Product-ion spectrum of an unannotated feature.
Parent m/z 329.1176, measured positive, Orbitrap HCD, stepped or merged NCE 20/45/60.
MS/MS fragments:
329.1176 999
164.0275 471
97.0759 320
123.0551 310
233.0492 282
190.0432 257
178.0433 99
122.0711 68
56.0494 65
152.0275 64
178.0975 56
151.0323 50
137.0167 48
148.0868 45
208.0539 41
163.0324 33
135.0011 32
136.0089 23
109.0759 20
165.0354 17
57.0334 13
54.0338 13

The [M+H]+ assignment implies a neutral mass of 329.1176 - 1.0073 = 328.1103 Da.
Candidates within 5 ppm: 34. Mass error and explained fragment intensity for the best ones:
C15H16N6OS -0.9 ppm, 100%
C9H15F3N6O4 -1.1 ppm, 90%
C10H19F2N4O4P -2.7 ppm, 88%
C12H17FN6O2S -4.4 ppm, 100%
Equal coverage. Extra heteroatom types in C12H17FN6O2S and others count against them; C15H16N6OS stands (-0.9 ppm, RDBE 11).
Given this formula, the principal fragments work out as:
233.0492 C10H9N4OS+, loss of C5H8N2
190.0432 C9H8N3S+, loss of C6H9N3O
178.0433 C8H8N3S+, loss of C7H9N3O
164.0275 C7H6N3S+, loss of C8H11N3O
123.0551 C6H7N2O+, loss of C9H10N4S
122.0711 C6H8N3+, loss of C9H9N3OS
97.0759 C5H9N2+, loss of C10H8N4OS
Taken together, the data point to Cc1cc(C(=O)NC2CN(c3ncnc4ccsc34)C2)n(C)n1 (C15H16N6OS).
